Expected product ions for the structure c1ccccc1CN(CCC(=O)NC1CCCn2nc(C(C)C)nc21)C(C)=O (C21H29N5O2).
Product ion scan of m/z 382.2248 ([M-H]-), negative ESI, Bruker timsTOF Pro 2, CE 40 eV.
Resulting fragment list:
MAJOR at m/z 148.077 [C9H10NO-]; 162.104 [C9H12N3-]; 221.141 [C11H17N4O-]; 233.142 [C12H17N4O-].
MODERATE at m/z 104.051 [C7H6N-]; 110.073 [C5H8N3-]; 137.082 [C6H9N4-]; 193.110 [C9H13N4O-].
MINOR at m/z 110.076 [C7H10O-]; 132.045 [C8H6NO-]; 202.087 [C12H12NO2-]; 340.220.
CCS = 201.0
